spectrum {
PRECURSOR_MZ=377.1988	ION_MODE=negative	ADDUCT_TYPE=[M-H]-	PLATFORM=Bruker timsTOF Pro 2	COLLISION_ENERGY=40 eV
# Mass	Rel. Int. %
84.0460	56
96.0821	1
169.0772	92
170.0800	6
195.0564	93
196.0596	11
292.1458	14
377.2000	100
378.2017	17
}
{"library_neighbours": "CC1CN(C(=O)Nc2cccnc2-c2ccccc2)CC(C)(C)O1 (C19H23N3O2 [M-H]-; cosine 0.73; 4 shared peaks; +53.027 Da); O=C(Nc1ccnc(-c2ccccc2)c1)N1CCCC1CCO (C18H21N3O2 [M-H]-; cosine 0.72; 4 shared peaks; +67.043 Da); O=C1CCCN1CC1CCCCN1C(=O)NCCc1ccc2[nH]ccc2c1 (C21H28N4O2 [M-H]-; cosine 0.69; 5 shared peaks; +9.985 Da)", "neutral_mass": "378.2056", "candidate_formulas": "C22H26N4O2 (+1.3 ppm), C14H30N6O4S (+3.0 ppm), C16H30F4O5 (+8.3 ppm), C27H26N2 (-9.3 ppm); 52 CHNOPSFCl formulas within 10 ppm", "formula": "C22H26N4O2", "fragments": "292.1458 C18H18N3O-, 195.0564 C12H7N2O-, 169.0772 C11H9N2-, 84.0460 C4H6NO-", "smiles": "O=C(Nc1ccnc(-c2ccccc2)c1)N1CCCC(N2CCCC2=O)CC1"}
